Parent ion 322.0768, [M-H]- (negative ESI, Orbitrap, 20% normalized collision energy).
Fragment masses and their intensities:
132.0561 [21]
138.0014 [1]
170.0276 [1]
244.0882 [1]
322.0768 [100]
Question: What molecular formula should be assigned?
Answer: C16H13N5OS
Question: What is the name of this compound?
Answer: 2-methyl-N-(4-methyl-1,3-benzothiazol-2-yl)imidazo[1,2-b]pyridazine-6-carboxamide
Question: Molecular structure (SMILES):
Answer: Cc1cn2nc(C(=O)Nc3nc4c(C)cccc4s3)ccc2n1
